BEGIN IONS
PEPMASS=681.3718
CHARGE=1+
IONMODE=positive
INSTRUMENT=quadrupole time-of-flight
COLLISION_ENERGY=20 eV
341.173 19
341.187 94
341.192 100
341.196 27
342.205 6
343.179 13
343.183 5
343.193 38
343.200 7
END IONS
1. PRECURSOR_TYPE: [2M+H]+
2. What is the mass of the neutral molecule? 340.1821
3. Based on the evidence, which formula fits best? C17H28N2O3S
